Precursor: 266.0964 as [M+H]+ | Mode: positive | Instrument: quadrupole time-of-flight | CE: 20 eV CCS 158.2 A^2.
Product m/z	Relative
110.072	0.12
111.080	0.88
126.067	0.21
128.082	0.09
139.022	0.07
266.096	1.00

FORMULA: C12H15N3O2S
SMILES: Cc1ccc(S(=O)(=O)Cc2nnc(C)n2C)cc1
